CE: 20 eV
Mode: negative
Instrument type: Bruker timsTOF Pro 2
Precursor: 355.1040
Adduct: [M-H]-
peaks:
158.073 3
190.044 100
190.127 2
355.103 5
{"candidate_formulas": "C18H17FN4OS (+1.6 ppm), C10H18F6N4OS (+2.0 ppm), C19H26Cl2S (-5.5 ppm), C12H17ClF4N6 (-7.5 ppm); 99 CHNOPSFCl formulas within 10 ppm", "formula": "C18H17FN4OS", "fragments": "190.044 C9H8N3S-, 158.073 C9H8N3-", "smiles": "Cc1ccccc1-n1cnnc1SCCC(=O)Nc1ccccc1F", "name": "N-(2-fluorophenyl)-3-{[4-(2-methylphenyl)-4H-1,2,4-triazol-3-yl]sulfanyl}propanamide"}
